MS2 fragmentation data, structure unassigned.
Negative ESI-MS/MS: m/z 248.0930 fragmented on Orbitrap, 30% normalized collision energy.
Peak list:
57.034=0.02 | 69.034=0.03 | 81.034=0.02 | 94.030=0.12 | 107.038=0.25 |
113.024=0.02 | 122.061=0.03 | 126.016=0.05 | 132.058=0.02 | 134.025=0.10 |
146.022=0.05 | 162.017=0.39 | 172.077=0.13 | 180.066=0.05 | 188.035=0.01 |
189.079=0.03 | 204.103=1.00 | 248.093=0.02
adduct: [M-H]-
formula: C13H15NO4
smiles: COc1ccccc1N1CC(C(=O)O)CCC1=O
